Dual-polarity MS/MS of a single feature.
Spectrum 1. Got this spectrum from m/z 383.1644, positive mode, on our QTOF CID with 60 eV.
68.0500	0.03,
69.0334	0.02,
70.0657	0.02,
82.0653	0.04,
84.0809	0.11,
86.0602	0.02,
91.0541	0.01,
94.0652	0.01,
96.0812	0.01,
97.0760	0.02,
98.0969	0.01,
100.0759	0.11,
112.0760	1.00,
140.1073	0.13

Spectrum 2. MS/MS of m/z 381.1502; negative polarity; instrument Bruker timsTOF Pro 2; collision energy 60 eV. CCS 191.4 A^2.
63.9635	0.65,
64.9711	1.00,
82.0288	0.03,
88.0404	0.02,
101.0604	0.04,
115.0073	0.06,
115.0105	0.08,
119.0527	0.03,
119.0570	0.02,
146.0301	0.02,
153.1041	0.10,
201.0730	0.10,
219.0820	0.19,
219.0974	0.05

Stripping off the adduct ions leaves 382.1571 from 383.1644 as [M+H]+; 382.1575 from 381.1502 as [M-H]-.
Q: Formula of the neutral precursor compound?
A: C18H26N2O5S
Q: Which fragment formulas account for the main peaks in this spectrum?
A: from the [M-H]- precursor, 219.0974 C12H15N2S-, 153.1041 C8H13N2O-, 115.0105 C4H5NOS-, 64.9711 HO2S-, 63.9635 O2S-
Q: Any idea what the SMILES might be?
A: C1(CNS(=O)(=O)c2cc(C(=O)O)ccc2C(C)C)(N2CCOCC2)CC1
